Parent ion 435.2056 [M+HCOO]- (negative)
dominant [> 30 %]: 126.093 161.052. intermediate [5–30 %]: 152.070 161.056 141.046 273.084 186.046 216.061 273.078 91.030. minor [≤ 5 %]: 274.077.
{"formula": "C20H27FN4O3", "fragments": "161.052 C9H6FN2-, 152.070 C8H10NO2-, 141.046 C9H5N2-, 126.093 C7H12NO-", "groups": "alcohol, urea, benzene ring, imidazole, aryl fluoride", "smiles": "CCOC1CC(O)(CNC(=O)NCc2ccc(-n3ccnc3)c(F)c2)C1(C)C", "instrument": "Bruker timsTOF Pro 2", "collision_energy": "60 eV", "ccs": "209.6"}
